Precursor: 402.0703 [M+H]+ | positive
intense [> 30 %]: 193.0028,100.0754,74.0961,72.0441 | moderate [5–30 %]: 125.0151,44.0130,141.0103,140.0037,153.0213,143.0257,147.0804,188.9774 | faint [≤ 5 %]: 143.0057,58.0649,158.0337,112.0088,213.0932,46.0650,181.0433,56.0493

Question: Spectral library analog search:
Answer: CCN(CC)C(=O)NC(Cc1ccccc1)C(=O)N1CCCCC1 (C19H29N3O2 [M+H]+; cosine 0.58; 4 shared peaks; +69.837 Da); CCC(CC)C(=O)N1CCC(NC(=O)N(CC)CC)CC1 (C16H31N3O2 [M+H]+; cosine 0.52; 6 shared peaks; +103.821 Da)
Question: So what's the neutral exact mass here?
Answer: 401.0635
Question: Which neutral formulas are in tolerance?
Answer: C11H12ClF4N7O3 (+1.0 ppm), C16H20ClN3O3S2 (-1.1 ppm), C12H17ClFN3O9 (-1.8 ppm), C10H16ClF4N3O7 (+4.3 ppm); 104 CHNOPSFCl formulas within 5 ppm
Question: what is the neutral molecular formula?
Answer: C16H20ClN3O3S2
Question: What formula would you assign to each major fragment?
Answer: 188.9774 C7H6ClO2S+, 125.0151 C7H6Cl+, 112.0088 C4H4N2S+, 100.0754 C5H10NO+, 74.0961 C4H12N+, 72.0441 C3H6NO+, 58.0649 C3H8N+
Question: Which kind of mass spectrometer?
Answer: Orbitrap ID-X
Question: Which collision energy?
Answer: 60% (normalized)
